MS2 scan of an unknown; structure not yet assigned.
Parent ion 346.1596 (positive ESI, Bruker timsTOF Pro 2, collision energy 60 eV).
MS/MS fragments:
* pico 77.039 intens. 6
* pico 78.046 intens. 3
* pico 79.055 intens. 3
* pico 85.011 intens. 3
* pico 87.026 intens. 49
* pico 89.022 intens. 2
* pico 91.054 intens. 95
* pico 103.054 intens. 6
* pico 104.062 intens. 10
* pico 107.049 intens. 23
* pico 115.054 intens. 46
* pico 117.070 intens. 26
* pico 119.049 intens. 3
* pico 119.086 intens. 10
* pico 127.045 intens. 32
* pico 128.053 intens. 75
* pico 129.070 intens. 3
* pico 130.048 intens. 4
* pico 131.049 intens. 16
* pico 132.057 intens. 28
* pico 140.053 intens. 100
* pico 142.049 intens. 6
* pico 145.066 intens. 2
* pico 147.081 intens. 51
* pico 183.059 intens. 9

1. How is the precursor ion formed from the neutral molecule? [M+H]+
2. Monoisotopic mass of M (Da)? 345.1511
3. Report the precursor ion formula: C18H24N3O2S+
4. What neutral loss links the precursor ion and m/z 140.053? C11H14N2O2
5. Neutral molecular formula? C18H23N3O2S
6. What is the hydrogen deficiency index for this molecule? 9
7. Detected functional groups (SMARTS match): methoxy, urea, benzene ring, thiazole
8. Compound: 1-[2-(4,5-dimethyl-1,3-thiazol-2-yl)ethyl]-3-(4-methoxy-2,3-dihydro-1H-inden-1-yl)urea
9. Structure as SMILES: COc1cccc2c1CCC2NC(=O)NCCc1nc(C)c(C)s1
